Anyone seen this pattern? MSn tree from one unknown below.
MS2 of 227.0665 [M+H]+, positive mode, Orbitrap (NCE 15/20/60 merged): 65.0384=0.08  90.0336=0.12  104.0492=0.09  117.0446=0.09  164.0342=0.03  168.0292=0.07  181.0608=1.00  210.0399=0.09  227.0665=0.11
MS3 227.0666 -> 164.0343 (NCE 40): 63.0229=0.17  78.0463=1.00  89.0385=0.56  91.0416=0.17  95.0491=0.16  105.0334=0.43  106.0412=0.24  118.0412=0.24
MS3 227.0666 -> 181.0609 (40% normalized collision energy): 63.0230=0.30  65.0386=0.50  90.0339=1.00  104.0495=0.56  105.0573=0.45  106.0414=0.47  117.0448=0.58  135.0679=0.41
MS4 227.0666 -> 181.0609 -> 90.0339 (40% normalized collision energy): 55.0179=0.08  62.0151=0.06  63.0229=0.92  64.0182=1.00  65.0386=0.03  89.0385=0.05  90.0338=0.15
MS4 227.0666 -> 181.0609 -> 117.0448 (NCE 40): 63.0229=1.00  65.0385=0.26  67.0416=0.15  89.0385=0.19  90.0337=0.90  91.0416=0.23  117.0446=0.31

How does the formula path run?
C9H11N2O5+ -(CH5NO2)-> C8H6NO3+
C9H11N2O5+ -(CH2O2)-> C8H9N2O3+ -(C2H5NO3)-> C6H4N+
C9H11N2O5+ -(CH2O2)-> C8H9N2O3+ -(CH4O3)-> C7H5N2+
Formula	C9H10N2O5
Smiles	NC(Cc1ccc(O)c([N+](=O)[O-])c1)C(=O)O
Name	3-Nitro-L-tyrosine
